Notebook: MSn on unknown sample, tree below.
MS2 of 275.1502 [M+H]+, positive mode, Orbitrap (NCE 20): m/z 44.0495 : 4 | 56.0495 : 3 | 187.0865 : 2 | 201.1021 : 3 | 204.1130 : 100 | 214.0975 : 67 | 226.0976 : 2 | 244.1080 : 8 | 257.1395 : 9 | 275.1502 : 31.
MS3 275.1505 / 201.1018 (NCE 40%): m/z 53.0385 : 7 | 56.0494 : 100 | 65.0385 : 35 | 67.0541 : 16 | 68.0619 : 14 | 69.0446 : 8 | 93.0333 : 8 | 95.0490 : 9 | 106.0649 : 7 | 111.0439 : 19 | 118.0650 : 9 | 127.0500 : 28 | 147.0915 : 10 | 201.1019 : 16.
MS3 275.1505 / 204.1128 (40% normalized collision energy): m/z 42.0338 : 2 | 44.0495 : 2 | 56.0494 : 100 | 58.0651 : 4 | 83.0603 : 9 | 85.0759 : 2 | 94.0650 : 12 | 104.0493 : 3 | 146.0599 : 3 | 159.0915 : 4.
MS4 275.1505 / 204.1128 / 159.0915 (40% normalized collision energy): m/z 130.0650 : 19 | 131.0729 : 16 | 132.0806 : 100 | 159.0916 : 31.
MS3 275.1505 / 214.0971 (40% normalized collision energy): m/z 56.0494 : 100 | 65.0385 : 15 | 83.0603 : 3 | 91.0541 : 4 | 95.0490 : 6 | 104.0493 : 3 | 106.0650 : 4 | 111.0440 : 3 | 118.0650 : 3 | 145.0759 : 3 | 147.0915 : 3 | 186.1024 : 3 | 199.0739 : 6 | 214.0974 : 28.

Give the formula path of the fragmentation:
C14H19N4O2+, minus C3H5NO gives C11H14N3O+, minus CH3NO gives C10H11N2+
C14H19N4O2+, minus C2H7NO gives C12H12N3O+
Formula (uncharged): C14H18N4O2. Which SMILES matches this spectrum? CNCC(=O)Nc1c(C)n(C)n(-c2ccccc2)c1=O.
